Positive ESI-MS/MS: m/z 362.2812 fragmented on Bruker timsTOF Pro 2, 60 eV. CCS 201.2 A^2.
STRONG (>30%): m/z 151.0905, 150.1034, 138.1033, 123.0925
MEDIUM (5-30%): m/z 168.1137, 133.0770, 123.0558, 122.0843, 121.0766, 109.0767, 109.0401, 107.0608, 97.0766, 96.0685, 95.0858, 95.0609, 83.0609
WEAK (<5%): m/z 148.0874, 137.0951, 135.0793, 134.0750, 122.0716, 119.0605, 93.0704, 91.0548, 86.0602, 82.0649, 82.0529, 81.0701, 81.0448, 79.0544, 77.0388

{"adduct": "[M+H]+", "formula": "C21H35N3O2", "groups": "amide; imidazole", "smiles": "CCC(C)(C)C1CCC(CC(=O)NC2CCOC2c2nccn2C)CC1"}
